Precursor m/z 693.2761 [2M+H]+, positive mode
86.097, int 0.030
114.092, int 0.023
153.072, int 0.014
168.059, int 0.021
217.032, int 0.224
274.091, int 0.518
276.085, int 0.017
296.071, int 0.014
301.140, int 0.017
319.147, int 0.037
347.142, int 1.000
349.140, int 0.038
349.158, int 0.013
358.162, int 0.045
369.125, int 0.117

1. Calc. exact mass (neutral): 346.1351
2. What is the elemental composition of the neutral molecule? C18H22N2O3S
3. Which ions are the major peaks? 347.142 C18H23N2O3S+; 274.091 C15H16NO2S+; 217.032 C12H9O2S+
4. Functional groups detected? amide, sulfonamide, benzene ring
5. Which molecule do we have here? 2-{[1,1'-biphenyl]-2-sulfonamido}-N,N,2-trimethylpropanamide
6. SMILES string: CN(C)C(=O)C(C)(C)NS(=O)(=O)c1ccccc1-c1ccccc1
7. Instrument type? Bruker timsTOF Pro 2
8. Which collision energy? stepped 20/40/60 eV
9. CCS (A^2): 251.4
